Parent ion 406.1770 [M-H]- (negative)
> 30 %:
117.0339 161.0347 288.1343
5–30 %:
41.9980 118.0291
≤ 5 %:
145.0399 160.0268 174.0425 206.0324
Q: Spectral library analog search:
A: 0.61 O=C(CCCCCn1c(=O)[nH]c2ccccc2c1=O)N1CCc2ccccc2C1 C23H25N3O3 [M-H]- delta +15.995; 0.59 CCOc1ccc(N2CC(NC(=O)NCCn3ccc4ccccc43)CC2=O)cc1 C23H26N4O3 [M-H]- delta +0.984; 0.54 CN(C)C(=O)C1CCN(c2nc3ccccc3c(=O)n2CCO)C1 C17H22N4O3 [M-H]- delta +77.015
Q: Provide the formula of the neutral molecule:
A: C23H25N3O4
Q: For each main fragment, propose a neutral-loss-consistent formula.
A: 288.1343 C15H18N3O3-, 118.0291 C7H4NO-, 117.0339 C8H5O-, 41.9980 CNO-
Q: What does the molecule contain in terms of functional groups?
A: amide, tertiary amine, benzene ring, morpholine, furan
Q: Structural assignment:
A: O=C(Nc1ccccc1C(=O)NCCCN1CCOCC1)c1cc2ccccc2o1
Q: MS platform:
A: Orbitrap ID-X
Q: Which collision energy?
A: 60% (normalized)
